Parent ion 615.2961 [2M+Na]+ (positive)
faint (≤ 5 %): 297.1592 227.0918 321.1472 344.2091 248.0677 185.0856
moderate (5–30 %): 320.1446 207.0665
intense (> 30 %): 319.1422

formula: C18H20N2O2
fragments: 319.1422 C18H20N2NaO2+
smiles: O=C(COc1ccc(Nc2ccccc2)cc1)N1CCCC1
instrument: Bruker timsTOF Pro 2
collision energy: 40 eV
ccs: 257.2
